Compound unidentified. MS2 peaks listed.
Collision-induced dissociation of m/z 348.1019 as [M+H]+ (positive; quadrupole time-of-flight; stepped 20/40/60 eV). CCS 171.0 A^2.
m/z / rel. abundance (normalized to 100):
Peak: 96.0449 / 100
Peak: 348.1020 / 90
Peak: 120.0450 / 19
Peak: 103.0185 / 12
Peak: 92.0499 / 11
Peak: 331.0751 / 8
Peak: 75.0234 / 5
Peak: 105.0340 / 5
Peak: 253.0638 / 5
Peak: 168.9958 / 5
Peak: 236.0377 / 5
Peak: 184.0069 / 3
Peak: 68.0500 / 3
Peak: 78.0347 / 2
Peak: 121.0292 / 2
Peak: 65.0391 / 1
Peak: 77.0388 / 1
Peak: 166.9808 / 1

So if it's [M+H]+, the molecule itself is 348.1019 - 1.0073 = 347.0946 Da.
Formula: C16H17N3O4S, +1.9 ppm, RDBE 10 (one of 84 candidates at 10 ppm).
Main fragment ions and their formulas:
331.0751 C16H15N2O4S+, loss of ammonia (H3N)
120.0450 C7H6NO+, loss of C9H12N2O3S
103.0185 C7H3O+, loss of C9H15N3O3S
96.0449 C5H6NO+, loss of C11H12N2O3S
92.0499 C6H6N+, loss of C10H12N2O4S
Substructures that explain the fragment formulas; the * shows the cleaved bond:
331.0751 *C(=O)c1cccc(S(=O)(=O)N2CCC(Oc3cccnc3)C2)c1
120.0450 *c1cccc(C(N)=O)c1
103.0185 *C(=O)c1cccc(*)c1
96.0449 *Oc1cccnc1
Note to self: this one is c1cc(C(N)=O)cc(S(=O)(=O)N2CCC(Oc3cccnc3)C2)c1, C16H17N3O4S.
Stereochemistry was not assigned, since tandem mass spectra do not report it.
